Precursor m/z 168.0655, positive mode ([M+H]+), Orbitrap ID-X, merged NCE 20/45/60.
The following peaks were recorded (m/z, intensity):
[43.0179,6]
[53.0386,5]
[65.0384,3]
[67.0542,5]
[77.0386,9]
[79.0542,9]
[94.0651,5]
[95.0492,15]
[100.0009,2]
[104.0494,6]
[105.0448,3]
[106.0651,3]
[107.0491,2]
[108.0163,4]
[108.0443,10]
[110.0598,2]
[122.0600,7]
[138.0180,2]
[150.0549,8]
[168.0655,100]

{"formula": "C8H9NO3", "groups": "carboxylic acid; pyridine", "smiles": "Cc1cc(=O)[nH]c(C)c1C(=O)O"}
